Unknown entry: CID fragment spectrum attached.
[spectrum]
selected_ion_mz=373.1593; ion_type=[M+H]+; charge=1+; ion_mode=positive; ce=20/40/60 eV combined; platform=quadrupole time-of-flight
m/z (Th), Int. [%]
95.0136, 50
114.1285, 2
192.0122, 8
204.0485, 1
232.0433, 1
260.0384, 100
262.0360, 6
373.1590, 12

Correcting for [M+H]+, the parent compound comes out at 373.1593 - 1.0073 = 372.1520 Da.
Formula: C20H24N2O3S, +3.4 ppm, RDBE 10 (one of 92 candidates at 10 ppm).
Going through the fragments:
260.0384 C13H10NO3S+, loss of C7H15N
192.0122 C9H6NO2S+, loss of C11H19NO
95.0136 C5H3O2+, loss of C15H22N2OS
Explained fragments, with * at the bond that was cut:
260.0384 *C(=O)c1c(NC(=O)c2ccco2)sc2c1CCC2
192.0122 *C(=O)Nc1sc2c(c1C(*)=O)CCC2
95.0136 *C(=O)c1ccco1
Identity: N-[3-(2,2,3,3-tetramethylazetidine-1-carbonyl)-4H,5H,6H-cyclopenta[b]thiophen-2-yl]furan-2-carboxamide, C20H24N2O3S, structure CC1(C)CN(C(=O)c2c(NC(=O)c3ccco3)sc3c2CCC3)C1(C)C.
